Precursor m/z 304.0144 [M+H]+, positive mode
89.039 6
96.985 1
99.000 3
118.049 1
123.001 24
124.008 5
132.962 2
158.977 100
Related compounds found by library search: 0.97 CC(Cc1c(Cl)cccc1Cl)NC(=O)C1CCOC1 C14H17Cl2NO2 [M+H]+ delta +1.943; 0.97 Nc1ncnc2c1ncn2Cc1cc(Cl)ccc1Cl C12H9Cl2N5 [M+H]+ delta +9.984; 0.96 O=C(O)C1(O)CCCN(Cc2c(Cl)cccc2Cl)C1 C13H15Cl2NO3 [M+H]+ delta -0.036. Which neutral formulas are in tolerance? C12H11Cl2NO4 (+2.0 ppm), C11H5N5O4S (+3.0 ppm), C10H8Cl2FN5O (-6.2 ppm), C6H5F4N5O3S (+7.3 ppm); 62 CHNOPSFCl formulas within 10 ppm. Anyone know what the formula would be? C12H11Cl2NO4. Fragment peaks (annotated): 158.977 C7H5Cl2+; 124.008 C7H5Cl+; 123.001 C7H4Cl+; 89.039 C7H5+. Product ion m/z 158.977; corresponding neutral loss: C5H7NO4. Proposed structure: O=C(Cc1c(Cl)cccc1Cl)N1CC(O)(C(=O)O)C1. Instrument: Bruker timsTOF Pro 2. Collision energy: 60 eV. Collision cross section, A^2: 160.7.
